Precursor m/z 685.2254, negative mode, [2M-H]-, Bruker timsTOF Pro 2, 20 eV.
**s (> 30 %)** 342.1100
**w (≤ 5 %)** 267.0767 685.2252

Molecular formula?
C17H17N3O5
Tentative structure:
Cn1c(C(=O)Nc2ccc(CC(=O)NCC(=O)O)cc2)cccc1=O
